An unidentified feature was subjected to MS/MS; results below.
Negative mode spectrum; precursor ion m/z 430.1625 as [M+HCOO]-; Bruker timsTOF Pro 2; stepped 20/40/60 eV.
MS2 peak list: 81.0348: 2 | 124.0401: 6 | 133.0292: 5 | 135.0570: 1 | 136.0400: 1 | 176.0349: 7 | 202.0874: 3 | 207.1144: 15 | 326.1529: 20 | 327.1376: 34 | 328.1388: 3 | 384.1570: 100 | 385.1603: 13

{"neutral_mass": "385.1638", "formula": "C20H23N3O5", "groups": "amide; benzene ring; piperidine; furan", "smiles": "Cc1occc1C(=O)NC1CCN(C(=O)c2ccccc2OCC(N)=O)CC1", "name": "N-{1-[2-(carbamoylmethoxy)benzoyl]piperidin-4-yl}-2-methylfuran-3-carboxamide"}
